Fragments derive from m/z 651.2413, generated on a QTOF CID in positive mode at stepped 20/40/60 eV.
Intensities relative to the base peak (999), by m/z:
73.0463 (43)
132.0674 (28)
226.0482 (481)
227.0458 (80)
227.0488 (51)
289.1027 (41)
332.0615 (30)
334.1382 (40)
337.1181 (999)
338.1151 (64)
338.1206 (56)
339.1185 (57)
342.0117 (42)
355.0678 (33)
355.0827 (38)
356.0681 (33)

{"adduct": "[2M+Na]+", "formula": "C17H18N2O4", "fragments": "227.0458 C12H7N2O3+", "groups": "carboxylic acid, amide, benzene ring, pyridine, piperidine", "smiles": "O=C(O)C1CCCCN1C(=O)Cn1ccc(=O)c2ccccc21", "name": "1-[2-(4-oxo-1,4-dihydroquinolin-1-yl)acetyl]piperidine-2-carboxylic acid"}
